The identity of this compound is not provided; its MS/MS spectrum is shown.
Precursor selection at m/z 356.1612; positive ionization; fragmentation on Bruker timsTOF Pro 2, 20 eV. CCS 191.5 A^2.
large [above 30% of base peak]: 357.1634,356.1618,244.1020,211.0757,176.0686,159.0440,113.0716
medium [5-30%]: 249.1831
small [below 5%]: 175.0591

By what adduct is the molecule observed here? [M+H]+. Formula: C19H21N3O4. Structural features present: amide, benzene ring, furan, pyrazole. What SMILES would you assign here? n1(CC)cc(OC2COCC2NC(=O)c2c(C)oc3ccccc23)cn1.
